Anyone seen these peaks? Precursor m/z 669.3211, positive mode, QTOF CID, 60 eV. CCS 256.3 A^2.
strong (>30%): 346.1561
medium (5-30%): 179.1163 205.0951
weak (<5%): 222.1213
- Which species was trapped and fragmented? [2M+Na]+
- Anyone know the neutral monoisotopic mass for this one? 323.1667
- Formula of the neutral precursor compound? C16H25N3O2S
- The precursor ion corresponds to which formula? C32H50N6NaO4S2+
- Detected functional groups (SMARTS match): amide; urea; piperidine; thiophene
- Identify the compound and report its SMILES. Cc1ccc(C(C)NC(=O)NCCC(=O)N2CCCCC2)s1
